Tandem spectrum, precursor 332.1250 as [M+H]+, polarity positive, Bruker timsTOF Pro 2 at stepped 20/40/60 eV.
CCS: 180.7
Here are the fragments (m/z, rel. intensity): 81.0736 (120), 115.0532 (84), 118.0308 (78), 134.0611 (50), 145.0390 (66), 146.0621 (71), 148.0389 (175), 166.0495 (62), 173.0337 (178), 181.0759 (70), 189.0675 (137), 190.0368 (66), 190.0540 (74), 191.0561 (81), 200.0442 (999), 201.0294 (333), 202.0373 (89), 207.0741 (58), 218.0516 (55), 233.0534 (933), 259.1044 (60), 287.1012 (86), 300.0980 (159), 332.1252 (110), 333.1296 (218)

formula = C16H17N3O5
smiles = COC(=O)c1cccc(OCc2noc(C3(C(N)=O)CCC3)n2)c1
